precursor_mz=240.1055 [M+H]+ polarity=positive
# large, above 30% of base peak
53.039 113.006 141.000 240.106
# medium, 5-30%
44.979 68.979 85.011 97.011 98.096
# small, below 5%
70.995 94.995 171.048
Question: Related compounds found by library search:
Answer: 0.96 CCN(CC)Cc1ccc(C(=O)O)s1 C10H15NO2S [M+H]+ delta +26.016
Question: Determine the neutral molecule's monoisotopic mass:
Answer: 239.0980
Question: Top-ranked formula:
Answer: C12H17NO2S
Question: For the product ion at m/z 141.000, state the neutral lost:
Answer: C6H13N
Question: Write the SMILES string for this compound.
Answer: CC1CCCN(Cc2ccc(C(=O)O)s2)C1
Question: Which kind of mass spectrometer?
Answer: Orbitrap ID-X, MSn scans merged into one pseudo-MS2
Question: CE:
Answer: merged NCE 20/30/40/60
